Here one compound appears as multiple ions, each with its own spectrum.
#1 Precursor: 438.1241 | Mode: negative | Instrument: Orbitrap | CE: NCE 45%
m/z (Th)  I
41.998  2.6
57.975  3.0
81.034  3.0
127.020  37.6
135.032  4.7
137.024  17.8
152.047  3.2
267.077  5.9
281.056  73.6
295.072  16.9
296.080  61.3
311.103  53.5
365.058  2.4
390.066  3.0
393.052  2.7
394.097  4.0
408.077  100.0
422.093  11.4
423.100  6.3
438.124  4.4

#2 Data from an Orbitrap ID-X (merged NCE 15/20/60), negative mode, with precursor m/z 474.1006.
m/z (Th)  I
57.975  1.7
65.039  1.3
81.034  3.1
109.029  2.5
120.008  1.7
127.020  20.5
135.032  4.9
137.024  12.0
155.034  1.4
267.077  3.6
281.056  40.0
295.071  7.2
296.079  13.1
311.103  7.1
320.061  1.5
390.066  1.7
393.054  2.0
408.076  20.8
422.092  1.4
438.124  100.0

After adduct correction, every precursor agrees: 439.1314 from 438.1241 as [M-H]-, 439.1312 from 474.1006 as [M+Cl]-.
Formula	C21H21N5O4S
Fragments	from the [M-H]- precursor, 423.100 C20H17N5O4S-; 422.093 C20H16N5O4S-; 408.077 C19H14N5O4S-; 394.097 C19H16N5O3S-
Smiles	CCc1nnc2sc(-c3ccc(NC(=O)c4cc(OC)c(OC)c(OC)c4)cc3)nn12
